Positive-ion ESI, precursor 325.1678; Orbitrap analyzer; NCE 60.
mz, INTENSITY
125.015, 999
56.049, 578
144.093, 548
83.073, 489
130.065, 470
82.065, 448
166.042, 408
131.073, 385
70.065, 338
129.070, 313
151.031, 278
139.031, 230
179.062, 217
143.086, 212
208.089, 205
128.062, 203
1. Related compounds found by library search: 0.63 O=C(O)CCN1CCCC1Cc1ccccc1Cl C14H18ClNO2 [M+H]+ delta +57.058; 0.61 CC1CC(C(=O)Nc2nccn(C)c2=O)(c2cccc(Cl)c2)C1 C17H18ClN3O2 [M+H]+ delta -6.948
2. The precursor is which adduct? [M+H]+
3. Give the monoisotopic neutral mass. 324.1605
4. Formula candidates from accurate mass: C17H25ClN2O2 (+0.2 ppm), C14H28O6S (-0.4 ppm), C13H26FN2O4P (-2.8 ppm); 15 CHNOPSFCl formulas within 5 ppm
5. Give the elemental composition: C17H25ClN2O2
6. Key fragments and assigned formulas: 166.042 C9H9ClN+, 144.093 C11H12+, 129.070 C10H9+, 125.015 C7H6Cl+, 83.073 C5H9N+, 82.065 C5H8N+, 70.065 C4H8N+, 56.049 C3H6N+
7. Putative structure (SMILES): CC(C)CNC(=O)N1CCC(C(O)c2ccc(Cl)cc2)CC1
